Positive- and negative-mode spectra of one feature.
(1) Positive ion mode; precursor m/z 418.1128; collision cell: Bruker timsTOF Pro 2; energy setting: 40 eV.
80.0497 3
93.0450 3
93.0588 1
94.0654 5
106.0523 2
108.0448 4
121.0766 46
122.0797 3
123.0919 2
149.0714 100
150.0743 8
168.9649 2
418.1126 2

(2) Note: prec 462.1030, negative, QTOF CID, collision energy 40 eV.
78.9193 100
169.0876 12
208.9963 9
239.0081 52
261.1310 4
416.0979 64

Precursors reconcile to 417.1055 from 418.1128 as [M+H]+, 417.1048 from 462.1030 as [M+HCOO]-.
FORMULA: C20H24BrN3O2
FRAGMENTS: from the [M+H]+ precursor, 149.0714 C8H9N2O+, 121.0766 C7H9N2+, 94.0654 C6H8N+
SMILES: Cn1cc(C(=O)NCC2(c3ccc(Br)cc3)CCOCC2)c(C2CC2)n1
NAME: N-{[4-(4-bromophenyl)oxan-4-yl]methyl}-3-cyclopropyl-1-methyl-1H-pyrazole-4-carboxamide
